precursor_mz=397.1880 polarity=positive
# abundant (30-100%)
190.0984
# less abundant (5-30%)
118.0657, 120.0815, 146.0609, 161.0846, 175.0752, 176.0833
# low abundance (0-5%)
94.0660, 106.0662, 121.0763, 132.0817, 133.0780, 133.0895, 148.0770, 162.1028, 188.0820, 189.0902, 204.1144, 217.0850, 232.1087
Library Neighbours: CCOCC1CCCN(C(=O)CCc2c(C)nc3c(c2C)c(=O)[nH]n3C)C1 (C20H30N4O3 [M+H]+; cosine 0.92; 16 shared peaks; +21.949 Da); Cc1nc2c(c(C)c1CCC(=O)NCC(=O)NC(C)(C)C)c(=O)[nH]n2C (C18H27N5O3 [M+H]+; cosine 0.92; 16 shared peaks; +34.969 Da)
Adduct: [M+H]+
Neutral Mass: 396.1798
Candidate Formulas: C15H30Cl2N6O2 (0.0 ppm), C21H24N4O4 (+2.4 ppm), C13H28N6O6S (+4.1 ppm), C13H26ClF5N6 (-5.1 ppm); 98 CHNOPSFCl formulas within 10 ppm
Formula: C21H24N4O4
Name: 3-[3-(3-{1,4,6-trimethyl-3-oxo-1H,2H,3H-pyrazolo[3,4-b]pyridin-5-yl}propanamido)phenyl]propanoic acid
Smiles: c1(=O)[nH]n(C)c2nc(C)c(CCC(=O)Nc3cccc(CCC(=O)O)c3)c(C)c12
Instrument: Bruker timsTOF Pro 2
Collision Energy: 60 eV
Ccs: 182.6
